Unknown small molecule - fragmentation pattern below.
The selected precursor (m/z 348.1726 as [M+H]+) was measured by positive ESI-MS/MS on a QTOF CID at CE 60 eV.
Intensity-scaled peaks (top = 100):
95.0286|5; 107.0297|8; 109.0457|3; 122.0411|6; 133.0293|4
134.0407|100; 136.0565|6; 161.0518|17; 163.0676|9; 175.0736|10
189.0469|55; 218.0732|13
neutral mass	347.1645
diagnostic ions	109.0457 = fluorobenzyl
formula	C18H22FN3O3
name	4-[1-(4-fluorophenyl)-1H-imidazole-5-carbonyl]-6-(methoxymethyl)-2,2-dimethylmorpholine
smiles	COCC1CN(C(=O)c2cncn2-c2ccc(F)cc2)CC(C)(C)O1
